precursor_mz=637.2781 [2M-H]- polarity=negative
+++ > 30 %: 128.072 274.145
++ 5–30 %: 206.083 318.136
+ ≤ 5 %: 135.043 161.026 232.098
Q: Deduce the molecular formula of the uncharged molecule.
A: C17H21NO5
Q: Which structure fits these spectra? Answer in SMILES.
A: O1CCOc2ccc(CCC(=O)N3CCCC(C(=O)O)C3)cc21
Q: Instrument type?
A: Bruker timsTOF Pro 2
Q: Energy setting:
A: 60 eV
Q: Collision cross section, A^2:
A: 241.4
